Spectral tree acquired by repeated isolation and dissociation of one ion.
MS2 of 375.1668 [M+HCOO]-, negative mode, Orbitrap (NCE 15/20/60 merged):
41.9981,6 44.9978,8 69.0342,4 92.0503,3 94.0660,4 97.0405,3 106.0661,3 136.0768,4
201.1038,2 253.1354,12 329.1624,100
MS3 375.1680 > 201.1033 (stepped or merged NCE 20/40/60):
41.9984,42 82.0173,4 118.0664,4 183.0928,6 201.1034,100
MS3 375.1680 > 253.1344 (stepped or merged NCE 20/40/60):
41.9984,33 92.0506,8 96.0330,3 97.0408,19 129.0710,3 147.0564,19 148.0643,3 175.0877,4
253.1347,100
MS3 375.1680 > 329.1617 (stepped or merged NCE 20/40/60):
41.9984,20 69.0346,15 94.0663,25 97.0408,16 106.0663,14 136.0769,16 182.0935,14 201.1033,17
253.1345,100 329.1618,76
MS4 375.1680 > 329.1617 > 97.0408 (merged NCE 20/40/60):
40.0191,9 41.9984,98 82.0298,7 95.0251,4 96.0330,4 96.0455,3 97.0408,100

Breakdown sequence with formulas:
C18H23N4O5- -(CH2O2)-> C17H21N4O3-
1. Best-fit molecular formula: C17H22N4O3
2. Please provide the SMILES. c1(C(C)NC(=O)Cn2cc(C3(O)CCOCC3)nn2)ccccc1
